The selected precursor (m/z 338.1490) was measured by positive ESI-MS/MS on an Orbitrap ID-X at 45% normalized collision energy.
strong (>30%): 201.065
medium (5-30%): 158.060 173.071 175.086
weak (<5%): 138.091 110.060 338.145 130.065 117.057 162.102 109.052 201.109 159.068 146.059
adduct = [M+H]+
formula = C19H19N3O3
smiles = c1ccc(-c2ccc(CNC(=O)Nc3ccccc3OCC)cn2)o1
